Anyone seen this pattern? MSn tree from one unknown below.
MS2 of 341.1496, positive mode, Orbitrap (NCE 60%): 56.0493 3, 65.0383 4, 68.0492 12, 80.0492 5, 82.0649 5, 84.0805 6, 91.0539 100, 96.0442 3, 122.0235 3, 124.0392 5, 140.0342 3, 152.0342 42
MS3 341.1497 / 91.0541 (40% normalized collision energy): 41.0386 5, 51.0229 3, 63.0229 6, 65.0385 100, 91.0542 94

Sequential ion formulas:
C19H21N2O4+, minus C12H14N2O4 gives C7H7+
{"adduct": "[M+H]+", "formula": "C19H20N2O4", "smiles": "O=C(O)c1cncc(C(=O)N2CCC(COCc3ccccc3)C2)c1"}
